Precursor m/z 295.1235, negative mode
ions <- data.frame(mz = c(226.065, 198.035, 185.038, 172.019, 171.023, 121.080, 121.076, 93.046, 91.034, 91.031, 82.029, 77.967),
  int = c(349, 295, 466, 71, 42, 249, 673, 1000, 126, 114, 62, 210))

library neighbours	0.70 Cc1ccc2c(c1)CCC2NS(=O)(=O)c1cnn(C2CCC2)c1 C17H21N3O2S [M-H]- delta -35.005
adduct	[M-H]-
candidate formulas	C13H20N4O2S (+0.3 ppm), C10H21FN4O3S (-3.6 ppm), C10H18F6N2O (-5.3 ppm), C12H25ClN2O2S (-5.9 ppm), C15H18F2N2O2 (-9.7 ppm); 28 CHNOPSFCl formulas within 10 ppm
formula	C13H20N4O2S
fragments	226.065 C9H12N3O2S-; 198.035 C7H8N3O2S-; 185.038 C7H9N2O2S-; 121.076 C7H9N2-; 93.046 C5H5N2-
name	N-{1-aminospiro[2.3]hexan-5-yl}-1-cyclobutyl-1H-pyrazole-4-sulfonamide
smiles	NC1CC12CC(NS(=O)(=O)c1cnn(C3CCC3)c1)C2
instrument	Bruker timsTOF Pro 2
collision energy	40 eV
ccs	177.1
